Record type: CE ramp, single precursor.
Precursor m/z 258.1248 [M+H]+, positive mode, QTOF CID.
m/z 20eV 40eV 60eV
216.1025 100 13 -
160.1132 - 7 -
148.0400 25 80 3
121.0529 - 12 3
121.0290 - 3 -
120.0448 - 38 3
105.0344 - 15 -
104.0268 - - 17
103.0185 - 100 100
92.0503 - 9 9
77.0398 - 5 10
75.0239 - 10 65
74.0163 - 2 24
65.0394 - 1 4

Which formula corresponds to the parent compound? C14H15N3O2. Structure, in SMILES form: O=C(NC1CCCC1)c1ccc(-c2ncno2)cc1. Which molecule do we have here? N-cyclopentyl-4-(1,2,4-oxadiazol-5-yl)benzamide.
